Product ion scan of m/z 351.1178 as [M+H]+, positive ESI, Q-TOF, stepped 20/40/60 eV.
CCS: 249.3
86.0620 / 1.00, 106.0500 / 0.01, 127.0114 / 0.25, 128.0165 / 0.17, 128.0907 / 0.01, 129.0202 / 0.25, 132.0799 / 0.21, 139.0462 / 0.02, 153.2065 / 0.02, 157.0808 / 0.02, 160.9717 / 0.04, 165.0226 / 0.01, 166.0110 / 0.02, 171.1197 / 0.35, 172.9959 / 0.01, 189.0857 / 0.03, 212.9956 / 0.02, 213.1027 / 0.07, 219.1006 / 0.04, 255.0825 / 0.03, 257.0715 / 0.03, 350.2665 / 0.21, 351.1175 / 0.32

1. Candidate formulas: C17H19FN2O3S (+1.4 ppm), C12H19F5N2O2S (+5.1 ppm), C9H20F2N4O6S (+9.6 ppm); 103 CHNOPSFCl formulas within 10 ppm
2. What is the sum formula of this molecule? C17H19FN2O3S
3. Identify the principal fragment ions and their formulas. 132.0799 C9H10N+; 129.0202 C8H3NO+; 128.0165 C5H6NOS+
4. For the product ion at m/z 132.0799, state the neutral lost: C8H10FNO3S
5. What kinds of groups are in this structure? methoxy; aniline nitrogen; sulfonamide; benzene ring; aryl fluoride
6. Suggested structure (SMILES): COc1ccc(CN2CCCc3ccc(S(N)(=O)=O)cc32)cc1F
